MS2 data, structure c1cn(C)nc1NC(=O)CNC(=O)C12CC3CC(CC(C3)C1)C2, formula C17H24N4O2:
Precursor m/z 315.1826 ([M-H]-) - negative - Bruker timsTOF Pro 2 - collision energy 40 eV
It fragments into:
DOMINANT [>30%]: 218.119
INTERMEDIATE [5-30%]: 81.034; 96.057; 174.128; 315.184
